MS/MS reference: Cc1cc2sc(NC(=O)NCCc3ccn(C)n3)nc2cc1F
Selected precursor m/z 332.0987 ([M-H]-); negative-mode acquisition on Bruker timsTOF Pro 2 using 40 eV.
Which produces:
> (134.0069) 23
> (154.0132) 344
> (181.0239) 1000
